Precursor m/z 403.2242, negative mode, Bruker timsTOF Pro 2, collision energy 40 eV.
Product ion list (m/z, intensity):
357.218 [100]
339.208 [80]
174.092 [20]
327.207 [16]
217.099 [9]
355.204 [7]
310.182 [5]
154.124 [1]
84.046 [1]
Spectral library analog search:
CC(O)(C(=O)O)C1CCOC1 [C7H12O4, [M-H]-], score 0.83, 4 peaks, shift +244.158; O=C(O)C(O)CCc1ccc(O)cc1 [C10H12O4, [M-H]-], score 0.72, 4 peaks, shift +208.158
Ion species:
[M+HCOO]-
Which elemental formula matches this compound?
C21H30N2O3
What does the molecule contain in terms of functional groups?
amide; lactam; alcohol; benzene ring
What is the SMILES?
OCCC1(CNC(=O)c2cccc(CN3CCCC3=O)c2)CCCCC1
State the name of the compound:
N-{[1-(2-hydroxyethyl)cyclohexyl]methyl}-3-[(2-oxopyrrolidin-1-yl)methyl]benzamide
